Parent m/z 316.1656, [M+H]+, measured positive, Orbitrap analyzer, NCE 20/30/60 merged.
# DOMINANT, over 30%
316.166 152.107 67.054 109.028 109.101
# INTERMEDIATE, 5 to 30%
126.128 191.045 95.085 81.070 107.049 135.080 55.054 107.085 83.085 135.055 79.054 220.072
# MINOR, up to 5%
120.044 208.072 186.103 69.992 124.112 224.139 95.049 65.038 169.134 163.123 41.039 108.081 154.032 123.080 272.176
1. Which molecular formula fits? C17H21N3O3
2. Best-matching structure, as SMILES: C1CCC2CN(C(=O)Nc3cc(-c4ccoc4C)on3)CC2C1
